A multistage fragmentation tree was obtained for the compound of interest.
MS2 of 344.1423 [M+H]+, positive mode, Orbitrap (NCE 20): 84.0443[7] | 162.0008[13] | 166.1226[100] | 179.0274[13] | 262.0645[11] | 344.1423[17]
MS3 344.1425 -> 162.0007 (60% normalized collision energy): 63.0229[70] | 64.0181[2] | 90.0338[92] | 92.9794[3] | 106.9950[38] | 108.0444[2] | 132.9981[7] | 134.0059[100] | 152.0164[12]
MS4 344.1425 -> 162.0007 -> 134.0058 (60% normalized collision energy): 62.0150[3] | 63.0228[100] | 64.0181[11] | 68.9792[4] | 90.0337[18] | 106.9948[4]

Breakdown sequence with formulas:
C18H22N3O2S+ -(C10H18N2O)-> C8H4NOS+ -(CO)-> C7H4NS+
Formula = C18H21N3O2S
Name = N-(1-cyclohexyl-5-oxopyrrolidin-3-yl)thieno[3,2-b]pyridine-6-carboxamide
Smiles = c1csc2cc(C(=O)NC3CC(=O)N(C4CCCCC4)C3)cnc12
